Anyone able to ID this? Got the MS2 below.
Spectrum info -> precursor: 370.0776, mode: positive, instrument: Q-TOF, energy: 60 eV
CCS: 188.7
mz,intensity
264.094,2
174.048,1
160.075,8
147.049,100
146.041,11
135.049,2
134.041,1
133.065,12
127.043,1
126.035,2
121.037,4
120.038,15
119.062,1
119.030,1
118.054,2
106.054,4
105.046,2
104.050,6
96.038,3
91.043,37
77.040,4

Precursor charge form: [M+H]+
Monoisotopic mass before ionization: 369.0696
Precursor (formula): C17H13FN5O2S+
Base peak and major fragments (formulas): 146.041 C9H5FN+
Peak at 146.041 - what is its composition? C9H5FN+
Seeing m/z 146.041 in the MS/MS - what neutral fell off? C8H8N4O2S
Neutral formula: C17H12FN5O2S
How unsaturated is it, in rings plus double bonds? 14
Groups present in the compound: aniline nitrogen, sulfonamide, benzene ring, pyridine, aryl fluoride
What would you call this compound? 6-fluoro-N-(1-phenyl-1H-1,2,4-triazol-3-yl)quinoline-3-sulfonamide
Best-matching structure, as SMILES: c12cc(F)ccc1ncc(S(=O)(=O)Nc1ncn(-c3ccccc3)n1)c2
